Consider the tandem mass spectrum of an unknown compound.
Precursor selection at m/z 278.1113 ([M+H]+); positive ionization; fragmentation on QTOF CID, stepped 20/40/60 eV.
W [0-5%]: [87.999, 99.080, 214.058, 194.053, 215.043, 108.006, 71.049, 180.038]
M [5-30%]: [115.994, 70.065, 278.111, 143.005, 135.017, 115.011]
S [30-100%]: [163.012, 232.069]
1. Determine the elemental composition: C11H14F3N3O2
2. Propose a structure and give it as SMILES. CCOC1CC(NC(=O)c2nc[nH]c2C(F)(F)F)C1
